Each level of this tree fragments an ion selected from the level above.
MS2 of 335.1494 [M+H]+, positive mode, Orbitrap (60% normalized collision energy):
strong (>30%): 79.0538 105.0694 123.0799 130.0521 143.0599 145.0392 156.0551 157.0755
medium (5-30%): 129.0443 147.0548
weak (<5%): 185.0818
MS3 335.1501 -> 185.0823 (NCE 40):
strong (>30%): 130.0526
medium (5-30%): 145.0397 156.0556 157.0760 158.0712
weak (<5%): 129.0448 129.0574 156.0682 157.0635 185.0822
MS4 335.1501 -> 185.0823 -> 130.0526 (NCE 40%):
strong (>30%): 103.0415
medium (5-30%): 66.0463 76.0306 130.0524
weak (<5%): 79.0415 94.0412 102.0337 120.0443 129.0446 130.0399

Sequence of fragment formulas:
C19H19N4O2+ -(C9H10O2)-> C10H9N4+ -(C2H3N2)-> C8H6N2+
- Predicted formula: C19H18N4O2
- Top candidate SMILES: c1(C=NNC(=O)COc2cc(C)cc(C)c2)cnc2ccccc2n1
